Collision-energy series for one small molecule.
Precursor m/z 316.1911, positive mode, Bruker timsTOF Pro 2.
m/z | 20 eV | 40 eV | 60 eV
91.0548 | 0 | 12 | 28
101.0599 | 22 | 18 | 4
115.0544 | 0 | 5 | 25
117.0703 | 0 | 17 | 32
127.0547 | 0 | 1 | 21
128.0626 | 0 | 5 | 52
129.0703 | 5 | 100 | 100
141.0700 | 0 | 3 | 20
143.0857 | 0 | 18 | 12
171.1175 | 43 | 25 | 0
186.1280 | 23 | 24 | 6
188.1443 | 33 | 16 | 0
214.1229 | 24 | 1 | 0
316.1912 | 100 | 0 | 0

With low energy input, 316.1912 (C19H26NO3+) is the prominent product ion; with high energy input, 129.0703 (C10H9+) is.
Give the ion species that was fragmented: [M+H]+
Based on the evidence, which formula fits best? C19H25NO3
Proposed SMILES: COC1(C(=O)N2Cc3ccccc3C3(CCCC3)C2)CCOC1
